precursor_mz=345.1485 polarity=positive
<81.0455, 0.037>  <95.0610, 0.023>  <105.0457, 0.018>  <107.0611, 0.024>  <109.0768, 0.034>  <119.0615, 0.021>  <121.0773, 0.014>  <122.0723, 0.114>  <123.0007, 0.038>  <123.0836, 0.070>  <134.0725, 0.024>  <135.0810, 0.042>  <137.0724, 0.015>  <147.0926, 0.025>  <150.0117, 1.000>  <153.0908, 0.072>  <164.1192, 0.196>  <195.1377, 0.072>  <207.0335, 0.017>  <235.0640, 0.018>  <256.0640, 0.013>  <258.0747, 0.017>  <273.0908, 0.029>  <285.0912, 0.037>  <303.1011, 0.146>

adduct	[M+H]+
neutral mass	344.1404
formula	C18H21ClN4O
precursor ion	C18H22ClN4O+
smiles	CC(C)n1cc(C2OCCC2NCc2ccc(C#N)cc2Cl)cn1
name	3-chloro-4-({[(2R,3S)-2-[1-(propan-2-yl)-1H-pyrazol-4-yl]oxolan-3-yl]amino}methyl)benzonitrile
instrument	Bruker timsTOF Pro 2
collision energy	40 eV
ccs	180.1
